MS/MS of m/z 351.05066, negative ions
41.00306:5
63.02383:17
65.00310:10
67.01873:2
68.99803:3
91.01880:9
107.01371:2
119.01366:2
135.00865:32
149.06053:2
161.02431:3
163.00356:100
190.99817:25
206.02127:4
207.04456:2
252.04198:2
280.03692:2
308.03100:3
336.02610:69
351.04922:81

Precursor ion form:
[M-H]-
Candidate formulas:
C11H13F5O7 (-0.6 ppm), C19H12O7 (-1.0 ppm), C9H18F2N2O6S2 (+1.4 ppm), C10H6F2N10O3 (-3.7 ppm), C8H13F5N6S2 (+4.6 ppm); 71 CHNOPSFCl formulas within 5 ppm
Molecular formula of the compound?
C19H12O7
Which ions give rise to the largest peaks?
336.02610 C18H8O7-, 206.02127 C10H6O5-, 190.99817 C9H3O5-, 163.00356 C8H3O4-
What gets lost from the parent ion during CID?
CH3 (a methyl radical) to 336.02610
How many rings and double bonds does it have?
14
So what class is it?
Coumarins and derivatives / Hydroxycoumarins
Natural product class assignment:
Shikimates and Phenylpropanoids > Coumarins
Give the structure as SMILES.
COc1cc2cc(Oc3ccc4ccc(=O)oc4c3)c(=O)oc2cc1O
Name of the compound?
Daphnoretin
Anyone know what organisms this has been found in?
Wikstroemia indica, Stellera chamaejasme, Securigera varia, Edgeworthia chrysantha and 31 more
Instrument:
Orbitrap ID-X, MSn scans merged into one pseudo-MS2
Which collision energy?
merged NCE 20/30/40/60
